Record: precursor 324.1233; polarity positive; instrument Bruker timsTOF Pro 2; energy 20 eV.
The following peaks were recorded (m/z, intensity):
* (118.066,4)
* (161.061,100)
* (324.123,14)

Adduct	[M+H]+
Candidate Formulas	C19H17NO4 (+0.8 ppm), C11H18F5NO4 (+1.3 ppm), C20H18FNS (+5.0 ppm), C9H18ClF4N5O (+7.5 ppm), C7H14F5N7O2 (+9.6 ppm); 53 CHNOPSFCl formulas within 10 ppm
Formula	C19H17NO4
Smiles	O=C(O)C1CN(C(=O)c2ccc3c(c2)CCOC3)c2ccccc21
